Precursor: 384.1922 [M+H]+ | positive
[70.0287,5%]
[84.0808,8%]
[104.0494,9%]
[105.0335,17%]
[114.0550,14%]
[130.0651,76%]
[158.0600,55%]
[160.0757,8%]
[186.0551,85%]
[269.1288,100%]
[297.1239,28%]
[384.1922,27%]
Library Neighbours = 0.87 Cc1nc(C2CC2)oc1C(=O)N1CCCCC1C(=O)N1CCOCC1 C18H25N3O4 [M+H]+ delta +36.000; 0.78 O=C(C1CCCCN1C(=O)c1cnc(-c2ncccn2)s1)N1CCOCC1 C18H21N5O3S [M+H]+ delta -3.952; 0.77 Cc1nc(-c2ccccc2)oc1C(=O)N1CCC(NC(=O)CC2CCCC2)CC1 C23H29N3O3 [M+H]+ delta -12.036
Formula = C21H25N3O4
Fragments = 297.1239 C17H17N2O3+; 269.1288 C16H17N2O2+; 186.0551 C11H8NO2+; 158.0600 C10H8NO+; 130.0651 C9H8N+; 114.0550 C5H8NO2+; 105.0335 C7H5O+; 104.0494 C7H6N+
Neutral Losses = C4H9NO (morpholine) to 297.1239
Groups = amide, benzene ring, piperidine, morpholine
Smiles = Cc1nc(-c2ccccc2)oc1C(=O)N1CCCCC1C(=O)N1CCOCC1
Instrument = Orbitrap ID-X
Collision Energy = NCE 20/30/60 merged
